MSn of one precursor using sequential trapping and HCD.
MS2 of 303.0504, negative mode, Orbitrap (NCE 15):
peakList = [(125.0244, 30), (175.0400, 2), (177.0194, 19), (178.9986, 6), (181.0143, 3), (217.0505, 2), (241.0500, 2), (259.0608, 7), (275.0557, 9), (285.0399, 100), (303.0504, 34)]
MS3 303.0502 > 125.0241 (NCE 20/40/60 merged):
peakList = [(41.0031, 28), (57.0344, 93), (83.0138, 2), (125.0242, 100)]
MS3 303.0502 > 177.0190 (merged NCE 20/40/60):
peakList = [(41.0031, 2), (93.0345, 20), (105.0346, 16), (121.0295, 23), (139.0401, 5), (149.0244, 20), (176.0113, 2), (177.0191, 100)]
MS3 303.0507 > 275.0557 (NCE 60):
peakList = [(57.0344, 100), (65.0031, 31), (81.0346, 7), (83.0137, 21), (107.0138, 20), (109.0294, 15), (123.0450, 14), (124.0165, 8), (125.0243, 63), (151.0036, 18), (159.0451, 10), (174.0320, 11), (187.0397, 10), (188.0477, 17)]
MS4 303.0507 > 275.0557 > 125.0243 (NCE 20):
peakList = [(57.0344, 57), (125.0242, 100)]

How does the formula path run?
C15H11O7- -(C9H6O4)-> C6H5O3-
C15H11O7- -(C6H6O3)-> C9H5O4-
C15H11O7- -(CO)-> C14H11O6- -(C8H6O3)-> C6H5O3-
1. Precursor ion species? [M-H]-
2. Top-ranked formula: C15H12O7
3. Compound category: Phenylpropanoids and polyketides > Flavonoids > Flavans
4. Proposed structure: O=C1c2c(O)cc(O)cc2OC(c2ccc(O)c(O)c2)C1O
5. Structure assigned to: Taxifolin
